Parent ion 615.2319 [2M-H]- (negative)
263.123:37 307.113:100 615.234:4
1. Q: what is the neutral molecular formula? C15H20N2O3S
2. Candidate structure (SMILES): O=C(O)Cc1csc(CNC(=O)C2CC3CC3CC2C)n1
3. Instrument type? Bruker timsTOF Pro 2
4. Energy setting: 20 eV
5. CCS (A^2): 245.9
